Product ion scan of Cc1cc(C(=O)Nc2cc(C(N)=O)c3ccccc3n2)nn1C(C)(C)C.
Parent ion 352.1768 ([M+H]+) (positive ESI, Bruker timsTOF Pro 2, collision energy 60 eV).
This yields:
Mass = 109.0403,116.0504,128.0500,143.0611,145.0767,171.0562,188.0827
Intensity = 100,5,39,5,3,11,44
label = C5H5N2O+,-,C9H6N+,C9H7N2+,C9H9N2+,C10H7N2O+,C10H10N3O+
